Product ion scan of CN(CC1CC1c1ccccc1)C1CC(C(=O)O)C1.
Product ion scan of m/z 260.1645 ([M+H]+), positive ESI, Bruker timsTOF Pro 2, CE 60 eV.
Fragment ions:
Strong (30-100%):
91.054 [C7H7+]
Medium (5-30%):
65.039 [C5H5+]; 115.055 [C9H7+]; 116.062 [C9H8+]; 128.062 [C10H8+]; 129.069 [C10H9+]
Weak (0-5%):
103.055 [C8H7+]; 127.054 [C10H7+]
